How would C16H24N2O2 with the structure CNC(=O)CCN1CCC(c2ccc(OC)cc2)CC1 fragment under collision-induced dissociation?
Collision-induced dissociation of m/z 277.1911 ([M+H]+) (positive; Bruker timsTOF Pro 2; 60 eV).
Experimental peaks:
high: 133.066. mid: 77.040 / 79.055 / 90.047 / 91.055 / 103.055 / 118.042 / 121.066.
CCS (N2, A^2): 172.2
